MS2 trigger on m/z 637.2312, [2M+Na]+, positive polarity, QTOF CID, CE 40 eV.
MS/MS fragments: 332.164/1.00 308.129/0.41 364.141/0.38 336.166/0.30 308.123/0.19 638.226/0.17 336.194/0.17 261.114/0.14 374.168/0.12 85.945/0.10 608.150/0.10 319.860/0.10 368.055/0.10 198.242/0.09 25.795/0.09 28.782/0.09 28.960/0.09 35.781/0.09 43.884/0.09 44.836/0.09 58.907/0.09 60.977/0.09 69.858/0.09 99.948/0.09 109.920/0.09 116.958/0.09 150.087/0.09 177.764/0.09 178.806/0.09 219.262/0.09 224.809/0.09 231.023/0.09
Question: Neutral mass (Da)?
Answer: 307.1208
Question: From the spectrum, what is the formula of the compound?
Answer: C19H17NO3
Question: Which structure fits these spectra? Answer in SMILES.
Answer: Cc1cccc(NC(=O)c2cc(=O)c3c(C)cc(C)cc3o2)c1
